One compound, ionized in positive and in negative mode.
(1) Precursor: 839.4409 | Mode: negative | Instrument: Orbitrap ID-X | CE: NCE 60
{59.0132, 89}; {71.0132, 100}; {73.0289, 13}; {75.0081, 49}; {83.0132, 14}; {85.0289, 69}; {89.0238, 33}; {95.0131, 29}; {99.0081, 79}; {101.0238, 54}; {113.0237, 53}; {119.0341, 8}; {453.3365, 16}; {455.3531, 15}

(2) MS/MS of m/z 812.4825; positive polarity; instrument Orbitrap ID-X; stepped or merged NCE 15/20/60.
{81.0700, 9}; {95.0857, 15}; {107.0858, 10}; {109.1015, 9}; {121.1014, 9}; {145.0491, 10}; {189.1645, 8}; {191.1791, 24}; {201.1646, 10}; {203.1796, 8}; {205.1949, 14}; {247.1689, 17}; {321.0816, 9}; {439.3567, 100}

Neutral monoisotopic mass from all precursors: 794.4427 from 839.4409 as [M+HCOO]-; 794.4487 from 812.4825 as [M+NH4]+.
State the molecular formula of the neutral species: C42H66O14
Which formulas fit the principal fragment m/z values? from the [M+HCOO]- precursor, 101.0238 C4H5O3-, 99.0081 C4H3O3-, 85.0289 C4H5O2-, 71.0132 C3H3O2-, 59.0132 C2H3O2-
Which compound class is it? Lipids and lipid-like molecules > Prenol lipids
Best-matching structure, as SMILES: CC1(C)CCC2(C(=O)O)CCC3(C)C(=CCC4C5(C)CCC(OC6OC(C(=O)O)C(O)C(O)C6OC6OC(CO)C(O)C(O)C6O)C(C)(C)C5CCC43C)C2C1
Proposed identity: Zingibroside R1
